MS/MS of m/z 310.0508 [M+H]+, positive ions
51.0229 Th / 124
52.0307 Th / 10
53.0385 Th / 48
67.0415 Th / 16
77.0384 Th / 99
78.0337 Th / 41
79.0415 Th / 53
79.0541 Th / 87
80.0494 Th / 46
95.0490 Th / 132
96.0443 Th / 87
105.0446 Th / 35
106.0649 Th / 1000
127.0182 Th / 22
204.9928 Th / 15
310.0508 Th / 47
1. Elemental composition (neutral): C14H13Cl2N3O
2. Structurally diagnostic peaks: 77.0384 = phenyl
3. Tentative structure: c1(Cl)cc(NC(=O)NCCc2ccncc2)ccc1Cl
4. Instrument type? Orbitrap ID-X, MSn scans merged into one pseudo-MS2
5. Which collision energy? merged NCE 20/30/40/60
